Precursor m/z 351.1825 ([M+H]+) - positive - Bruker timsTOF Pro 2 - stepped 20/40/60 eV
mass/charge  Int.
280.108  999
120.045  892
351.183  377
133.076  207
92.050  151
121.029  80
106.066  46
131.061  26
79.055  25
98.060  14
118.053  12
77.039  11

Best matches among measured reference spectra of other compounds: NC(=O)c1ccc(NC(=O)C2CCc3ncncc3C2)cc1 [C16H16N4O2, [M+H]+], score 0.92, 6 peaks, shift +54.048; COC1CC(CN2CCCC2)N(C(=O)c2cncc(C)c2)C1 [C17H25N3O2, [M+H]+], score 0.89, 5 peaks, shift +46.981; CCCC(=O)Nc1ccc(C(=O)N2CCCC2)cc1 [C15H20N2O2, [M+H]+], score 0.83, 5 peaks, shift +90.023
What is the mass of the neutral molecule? 350.1743
Which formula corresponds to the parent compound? C20H22N4O2
Annotate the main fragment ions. 280.108 C16H14N3O2+, 133.076 C8H9N2+, 120.045 C7H6NO+
Which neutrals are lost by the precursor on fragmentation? C4H9N (pyrrolidine) to 280.108
Which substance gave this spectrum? N-[4-(pyrrolidine-1-carbonyl)phenyl]-5,6,7,8-tetrahydroquinazoline-6-carboxamide
Structure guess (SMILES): O=C(Nc1ccc(C(=O)N2CCCC2)cc1)C1CCc2ncncc2C1
